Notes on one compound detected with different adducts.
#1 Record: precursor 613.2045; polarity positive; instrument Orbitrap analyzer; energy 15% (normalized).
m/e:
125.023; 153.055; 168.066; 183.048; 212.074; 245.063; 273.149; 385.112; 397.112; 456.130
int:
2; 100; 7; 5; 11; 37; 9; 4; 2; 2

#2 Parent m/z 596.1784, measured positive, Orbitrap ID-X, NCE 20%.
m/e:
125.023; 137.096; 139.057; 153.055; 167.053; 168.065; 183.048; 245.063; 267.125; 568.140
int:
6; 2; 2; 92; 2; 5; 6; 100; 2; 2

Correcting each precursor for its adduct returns 595.1707 from 613.2045 as [M+NH4]+, 595.1711 from 596.1784 as [M+H]+.
Molecular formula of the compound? C31H33NO7S2. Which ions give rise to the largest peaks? from the [M+H]+ precursor, 245.063 C14H13O2S+, 183.048 C9H11O2S+, 168.065 C8H10NO3+, 153.055 C8H9O3+, 125.023 C6H5O3+. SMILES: CCOC(=O)c1ccc(CN(Cc2ccc(-c3cccc(S(C)(=O)=O)c3)cc2)S(=O)(=O)c2c(C)cc(C)cc2C)o1.
